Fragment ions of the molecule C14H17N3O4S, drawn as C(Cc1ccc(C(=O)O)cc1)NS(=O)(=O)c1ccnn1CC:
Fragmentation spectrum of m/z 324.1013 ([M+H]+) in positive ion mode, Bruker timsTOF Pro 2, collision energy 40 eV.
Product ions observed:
strong (>30%): 103.0549 [C8H7+] 105.0705 [C8H9+] 119.0499 [C8H7O+] 131.0498 [C9H7O+] 159.0228
medium (5-30%): 91.0549 [C7H7+] 130.9914 [C3H3N2O2S+] 149.0598 [C9H9O2+]
